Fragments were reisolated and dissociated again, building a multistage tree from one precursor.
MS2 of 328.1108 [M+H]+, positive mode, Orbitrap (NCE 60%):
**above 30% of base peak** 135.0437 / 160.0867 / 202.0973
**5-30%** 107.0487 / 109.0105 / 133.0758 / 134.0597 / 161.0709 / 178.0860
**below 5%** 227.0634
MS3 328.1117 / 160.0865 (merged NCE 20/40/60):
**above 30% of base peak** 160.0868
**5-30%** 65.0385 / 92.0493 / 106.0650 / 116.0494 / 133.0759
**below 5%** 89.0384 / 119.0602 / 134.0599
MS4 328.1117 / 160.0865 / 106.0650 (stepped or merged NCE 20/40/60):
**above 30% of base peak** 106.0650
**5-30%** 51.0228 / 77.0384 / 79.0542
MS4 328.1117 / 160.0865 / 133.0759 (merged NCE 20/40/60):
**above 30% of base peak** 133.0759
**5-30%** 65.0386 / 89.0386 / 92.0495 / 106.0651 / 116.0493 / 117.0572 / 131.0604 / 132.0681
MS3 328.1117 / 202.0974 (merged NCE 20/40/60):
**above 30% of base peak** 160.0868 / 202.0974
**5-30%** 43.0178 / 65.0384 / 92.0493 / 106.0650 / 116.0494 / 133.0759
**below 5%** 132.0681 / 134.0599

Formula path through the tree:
C17H18N3O2S+, minus C8H8O2S gives C9H10N3+, minus C2H2N2 gives C7H8N+
C17H18N3O2S+, minus C8H8O2S gives C9H10N3+, minus CHN gives C8H9N2+
C17H18N3O2S+, minus C6H6OS gives C11H12N3O+
{"formula": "C17H17N3O2S", "smiles": "c1ccsc1C1CC(c2ccc(NC(C)=O)cc2)=NN1C(C)=O"}
